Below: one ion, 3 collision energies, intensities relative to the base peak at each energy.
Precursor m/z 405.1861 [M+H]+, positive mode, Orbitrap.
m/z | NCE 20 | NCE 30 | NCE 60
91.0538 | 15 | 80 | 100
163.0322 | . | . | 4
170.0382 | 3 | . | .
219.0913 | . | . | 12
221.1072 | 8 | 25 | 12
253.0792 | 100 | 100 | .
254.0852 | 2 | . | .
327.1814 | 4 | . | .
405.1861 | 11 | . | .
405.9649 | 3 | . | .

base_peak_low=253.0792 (C15H13N2S+); base_peak_high=91.0538 (C7H7+)
{"fragments": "253.0792 C15H13N2S+, 221.1072 C15H13N2+, 219.0913 C15H11N2+, 91.0538 C7H7+", "formula": "C22H24N6S", "smiles": "c1ccc(Cn2c(CSc3nnnn3C3CCCCC3)nc3ccccc32)cc1"}
